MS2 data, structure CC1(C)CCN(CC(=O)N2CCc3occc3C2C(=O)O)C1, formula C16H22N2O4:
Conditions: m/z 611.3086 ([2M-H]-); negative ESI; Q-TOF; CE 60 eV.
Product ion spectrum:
261.160 [1.00] [C15H21N2O2-]
166.051 [0.05] [C8H8NO3-]
155.119 [0.04] [C8H15N2O-]
122.061 [0.10] [C7H8NO-]
120.045 [0.05] [C7H6NO-]
Ion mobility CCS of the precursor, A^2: 241.0
